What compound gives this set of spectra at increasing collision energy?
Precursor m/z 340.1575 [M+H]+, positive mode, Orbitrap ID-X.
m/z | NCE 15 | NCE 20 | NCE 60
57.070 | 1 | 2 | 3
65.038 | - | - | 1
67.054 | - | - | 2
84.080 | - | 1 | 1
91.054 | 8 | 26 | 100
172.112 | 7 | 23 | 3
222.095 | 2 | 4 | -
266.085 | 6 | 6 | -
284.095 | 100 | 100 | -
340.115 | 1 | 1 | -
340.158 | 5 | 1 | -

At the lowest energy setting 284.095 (C13H18NO4S+) is the base peak; at the highest, 91.054 (C7H7+) is.
So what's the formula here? C17H25NO4S. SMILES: CC(C)COC(=O)N1CCC(S(=O)(=O)Cc2ccccc2)CC1.
